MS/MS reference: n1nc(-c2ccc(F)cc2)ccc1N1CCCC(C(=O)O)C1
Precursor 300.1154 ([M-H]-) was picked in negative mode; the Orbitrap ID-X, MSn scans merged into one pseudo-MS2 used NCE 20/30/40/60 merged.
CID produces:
strong (>30%): 188.0627 256.1248 300.1145
medium (5-30%): 40.0191
weak (<5%): 120.0254 160.0566
